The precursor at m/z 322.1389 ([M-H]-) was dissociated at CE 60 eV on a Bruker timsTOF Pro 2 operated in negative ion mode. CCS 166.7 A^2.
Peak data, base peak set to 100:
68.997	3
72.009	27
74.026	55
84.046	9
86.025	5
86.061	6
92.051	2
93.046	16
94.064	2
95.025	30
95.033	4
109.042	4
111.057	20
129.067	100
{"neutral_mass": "323.1457", "precursor_ion": "C13H19F3N3O3-", "fragments": "129.067 C5H9N2O2-; 95.025 C4H3N2O-; 74.026 C2H4NO2-", "formula": "C13H20F3N3O3", "rdbe": "4", "groups": "amide; urea; morpholine; trifluoromethyl", "smiles": "NC(=O)C1CN(C(=O)NC(C2CCCC2)C(F)(F)F)CCO1"}
